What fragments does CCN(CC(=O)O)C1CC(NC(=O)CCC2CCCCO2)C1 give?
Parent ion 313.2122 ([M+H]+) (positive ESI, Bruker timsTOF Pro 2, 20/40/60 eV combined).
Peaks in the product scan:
(79.0542 97) (81.0698 374) (82.0651 90) (85.0283 165) (95.0855 308) (97.0650 222) (123.0807 306) (141.0913 668) (156.1024 407) (173.1285 67) (210.1494 821) (313.2122 999)
Collision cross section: 183.3
